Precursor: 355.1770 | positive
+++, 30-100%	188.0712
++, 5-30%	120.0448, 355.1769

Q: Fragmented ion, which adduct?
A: [M+H]+
Q: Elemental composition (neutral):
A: C19H22N4O3
Q: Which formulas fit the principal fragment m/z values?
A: 188.0712 C11H10NO2+, 120.0448 C7H6NO+
Q: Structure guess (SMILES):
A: Cc1noc(C2CCN(C(=O)c3ccc(NC(=O)C4CC4)cc3)CC2)n1
Q: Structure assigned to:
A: N-{4-[4-(3-methyl-1,2,4-oxadiazol-5-yl)piperidine-1-carbonyl]phenyl}cyclopropanecarboxamide
Q: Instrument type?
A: Bruker timsTOF Pro 2
Q: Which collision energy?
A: 20 eV
Q: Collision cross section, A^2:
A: 196.8
